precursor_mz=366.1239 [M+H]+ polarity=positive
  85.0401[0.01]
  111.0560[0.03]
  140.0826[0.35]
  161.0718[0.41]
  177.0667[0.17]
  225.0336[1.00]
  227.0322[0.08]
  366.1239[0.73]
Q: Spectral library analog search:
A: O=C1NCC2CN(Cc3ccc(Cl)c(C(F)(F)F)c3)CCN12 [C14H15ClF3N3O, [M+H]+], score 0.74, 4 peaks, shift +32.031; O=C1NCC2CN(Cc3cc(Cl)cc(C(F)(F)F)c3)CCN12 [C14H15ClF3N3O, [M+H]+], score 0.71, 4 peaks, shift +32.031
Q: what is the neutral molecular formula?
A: C15H19N5O4S
Q: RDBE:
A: 9
Q: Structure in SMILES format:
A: Cn1c(=O)n(C)c2cc(S(=O)(=O)N3CCN4C(=O)NCC4C3)ccc21
Q: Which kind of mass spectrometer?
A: Bruker timsTOF Pro 2
Q: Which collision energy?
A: 20 eV
Q: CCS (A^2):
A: 185.6
